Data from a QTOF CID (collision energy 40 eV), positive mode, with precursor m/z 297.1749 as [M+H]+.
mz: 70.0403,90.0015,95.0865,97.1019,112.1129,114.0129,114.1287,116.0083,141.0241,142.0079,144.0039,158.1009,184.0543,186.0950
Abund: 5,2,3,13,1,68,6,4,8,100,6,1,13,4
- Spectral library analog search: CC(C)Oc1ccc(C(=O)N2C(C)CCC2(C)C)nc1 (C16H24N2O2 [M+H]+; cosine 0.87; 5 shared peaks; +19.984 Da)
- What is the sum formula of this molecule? C14H24N4OS
- Major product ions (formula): 186.0950 C9H16NOS+; 184.0543 C7H10N3OS+; 142.0079 C4H4N3OS+; 141.0241 C4H5N4S+; 114.1287 C7H16N+; 114.0129 C3H4N3S+; 97.1019 C7H13+; 70.0403 C2H4N3+
- What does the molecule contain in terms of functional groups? amide; thioether
- Tentative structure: CC(C)n1cnnc1SCC(=O)NCC1CCCCC1
